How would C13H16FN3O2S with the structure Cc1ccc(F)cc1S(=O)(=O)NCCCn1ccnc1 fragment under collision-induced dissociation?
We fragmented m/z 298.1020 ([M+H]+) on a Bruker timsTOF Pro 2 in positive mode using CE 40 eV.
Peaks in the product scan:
strong (>30%): 109.0454 [C7H6F+]
medium (5-30%): 173.0073 [C7H6FO2S+] 69.0453 [C3H5N2+]
weak (<5%): 96.0687 [C5H8N2+] 202.0334 [C8H9FNO2S+] 83.0297 137.0514
Collision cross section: 165.0
